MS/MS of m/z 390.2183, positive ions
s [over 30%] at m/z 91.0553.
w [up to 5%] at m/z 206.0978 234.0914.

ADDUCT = [M+H]+
CANDIDATE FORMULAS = C24H27N3O2 (+1.8 ppm), C14H25F2N9O2 (+2.8 ppm), C18H29F2N3O4 (-4.1 ppm), C19H33FNO4P (-5.4 ppm); 63 CHNOPSFCl formulas within 10 ppm
FORMULA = C24H27N3O2
GROUPS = amide, benzene ring, indole, piperazine
SMILES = CC(=O)N1CCN(C(=O)c2cn(Cc3ccccc3)c3ccccc23)C(C)(C)C1
INSTRUMENT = Bruker timsTOF Pro 2
COLLISION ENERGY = 60 eV
CCS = 198.1
